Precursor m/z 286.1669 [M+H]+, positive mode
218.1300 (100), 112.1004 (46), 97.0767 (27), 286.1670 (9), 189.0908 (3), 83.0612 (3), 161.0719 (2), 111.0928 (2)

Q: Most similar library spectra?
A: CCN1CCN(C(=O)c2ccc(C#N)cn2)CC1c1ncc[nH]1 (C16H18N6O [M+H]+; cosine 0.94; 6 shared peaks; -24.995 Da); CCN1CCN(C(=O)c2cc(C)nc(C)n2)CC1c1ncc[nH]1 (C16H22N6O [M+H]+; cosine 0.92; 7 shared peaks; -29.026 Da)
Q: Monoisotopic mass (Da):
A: 285.1590
Q: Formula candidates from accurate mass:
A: C7H21ClFN9 (+1.3 ppm), C15H19N5O (+2.3 ppm), C14H23NO5 (+7.0 ppm), C12H25F2NO2S (+7.8 ppm), C12H23N5OS (-9.5 ppm); 14 CHNOPSFCl formulas within 10 ppm
Q: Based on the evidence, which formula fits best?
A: C15H19N5O
Q: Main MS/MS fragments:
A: 218.1300 C12H16N3O+, 189.0908 C10H11N3O+, 112.1004 C6H12N2+, 97.0767 C5H9N2+
Q: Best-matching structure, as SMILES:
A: c1(C(=O)N2CCN(CC)C(c3ncc[nH]3)C2)ccccn1
Q: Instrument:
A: Bruker timsTOF Pro 2
Q: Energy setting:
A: 20/40/60 eV combined
Q: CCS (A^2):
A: 163.0
